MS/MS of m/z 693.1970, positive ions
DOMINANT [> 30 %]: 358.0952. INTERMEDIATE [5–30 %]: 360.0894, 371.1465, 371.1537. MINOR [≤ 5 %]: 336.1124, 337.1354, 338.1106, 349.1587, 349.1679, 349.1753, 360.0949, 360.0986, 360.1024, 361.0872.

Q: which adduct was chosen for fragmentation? [2M+Na]+
Formula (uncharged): C16H18ClN3O3
Which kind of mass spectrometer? Bruker timsTOF Pro 2
Collision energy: 20 eV
CCS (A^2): 254.9
